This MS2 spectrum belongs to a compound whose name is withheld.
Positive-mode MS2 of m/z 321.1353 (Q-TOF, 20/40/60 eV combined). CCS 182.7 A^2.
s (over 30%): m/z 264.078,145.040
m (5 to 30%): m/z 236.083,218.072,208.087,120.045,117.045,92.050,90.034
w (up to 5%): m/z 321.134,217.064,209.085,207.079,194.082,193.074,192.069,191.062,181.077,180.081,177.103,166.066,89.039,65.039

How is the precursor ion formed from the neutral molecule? [M+H]+. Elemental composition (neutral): C18H16N4O2. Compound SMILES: O=C(NC1CC1)c1cccc(NC(=O)c2n[nH]c3ccccc23)c1.
